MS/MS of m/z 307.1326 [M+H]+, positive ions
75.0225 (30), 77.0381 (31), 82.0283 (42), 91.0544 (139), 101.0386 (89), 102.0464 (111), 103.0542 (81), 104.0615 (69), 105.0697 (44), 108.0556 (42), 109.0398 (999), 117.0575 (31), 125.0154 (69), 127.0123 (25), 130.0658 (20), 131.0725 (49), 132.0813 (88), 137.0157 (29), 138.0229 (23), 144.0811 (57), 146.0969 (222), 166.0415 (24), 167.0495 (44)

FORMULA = C15H19ClN4O
SMILES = CN(C)CC(NC(=O)c1cnn(C)c1)c1ccc(Cl)cc1
INSTRUMENT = Bruker timsTOF Pro 2
COLLISION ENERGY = 60 eV
CCS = 177.1
